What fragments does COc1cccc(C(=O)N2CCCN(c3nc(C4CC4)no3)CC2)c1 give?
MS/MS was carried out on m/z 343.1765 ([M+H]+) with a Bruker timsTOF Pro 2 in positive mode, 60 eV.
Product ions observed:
77.0389 1.00 C6H5+ / 107.0499 0.84 C7H7O+ / 92.0264 0.55 / 135.0449 0.39 C8H7O2+ / 79.0544 0.09 C6H7+ / 63.0231 0.02 C5H3+
